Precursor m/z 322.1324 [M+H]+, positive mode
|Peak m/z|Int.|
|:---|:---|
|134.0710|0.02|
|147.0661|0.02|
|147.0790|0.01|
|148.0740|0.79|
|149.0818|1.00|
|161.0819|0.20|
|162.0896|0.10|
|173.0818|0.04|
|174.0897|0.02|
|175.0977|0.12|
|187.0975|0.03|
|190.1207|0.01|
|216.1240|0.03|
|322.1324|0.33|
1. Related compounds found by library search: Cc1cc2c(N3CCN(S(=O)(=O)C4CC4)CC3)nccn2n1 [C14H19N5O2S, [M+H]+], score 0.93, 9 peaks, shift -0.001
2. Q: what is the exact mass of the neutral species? 321.1259
3. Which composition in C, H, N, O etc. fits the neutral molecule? C14H19N5O2S
4. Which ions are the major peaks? 216.1240 C11H14N5+; 187.0975 C10H11N4+; 175.0977 C9H11N4+; 173.0818 C9H9N4+; 162.0896 C8H10N4+; 161.0819 C8H9N4+; 149.0818 C7H9N4+; 148.0740 C7H8N4+
5. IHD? 8
6. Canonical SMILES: Cn1ccc2c(N3CCN(S(=O)(=O)C4CC4)CC3)ncnc21
7. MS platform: Orbitrap ID-X
8. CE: NCE 45
